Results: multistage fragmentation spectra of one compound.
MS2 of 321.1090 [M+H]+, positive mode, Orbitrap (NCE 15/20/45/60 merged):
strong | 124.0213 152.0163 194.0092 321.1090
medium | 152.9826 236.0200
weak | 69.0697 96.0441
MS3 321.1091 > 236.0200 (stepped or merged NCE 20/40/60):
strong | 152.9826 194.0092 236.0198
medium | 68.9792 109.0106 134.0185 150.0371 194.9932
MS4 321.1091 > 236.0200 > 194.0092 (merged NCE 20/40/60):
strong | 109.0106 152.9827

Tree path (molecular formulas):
C16H21N2OS2+ -(C5H11N)-> C11H10NOS2+ -(C2H2O)-> C9H8NS2+
Question: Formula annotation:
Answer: C16H20N2OS2
Question: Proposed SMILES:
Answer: Cc1nc(-c2cccs2)c(CCC(=O)NC2CCCC2)s1
